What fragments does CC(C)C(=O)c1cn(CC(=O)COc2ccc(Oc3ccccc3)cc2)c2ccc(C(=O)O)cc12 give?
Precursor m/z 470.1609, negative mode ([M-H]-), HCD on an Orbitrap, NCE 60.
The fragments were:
W, 0-5%: [116.0506 [C8H6N-] 143.0379 [C9H5NO-] 157.0663 [C11H9O-]]
S, 30-100%: [108.0217 [C6H4O2-] 185.0608 [C12H9O2-] 186.0925 [C12H12NO-] 230.0819 [C13H12NO3-]]
